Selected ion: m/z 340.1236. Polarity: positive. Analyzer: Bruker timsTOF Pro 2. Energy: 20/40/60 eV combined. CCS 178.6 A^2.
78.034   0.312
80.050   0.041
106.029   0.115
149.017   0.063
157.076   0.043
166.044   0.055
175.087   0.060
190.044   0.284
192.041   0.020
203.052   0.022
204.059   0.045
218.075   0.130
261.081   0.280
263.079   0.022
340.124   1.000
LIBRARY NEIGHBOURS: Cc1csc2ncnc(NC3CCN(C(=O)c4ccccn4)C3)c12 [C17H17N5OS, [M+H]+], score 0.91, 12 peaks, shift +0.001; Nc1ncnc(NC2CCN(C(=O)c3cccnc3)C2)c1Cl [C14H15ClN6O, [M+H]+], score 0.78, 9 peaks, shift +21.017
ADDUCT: [M+H]+
FORMULA: C17H17N5OS
PRECURSOR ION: C17H18N5OS+
GROUPS: amide; pyridine; pyrrolidine; thiophene; pyrimidine
SMILES: Cc1cc2c(NC3CCN(C(=O)c4ccccn4)C3)ncnc2s1
NAME: N-{6-methylthieno[2,3-d]pyrimidin-4-yl}-1-(pyridine-2-carbonyl)pyrrolidin-3-amine
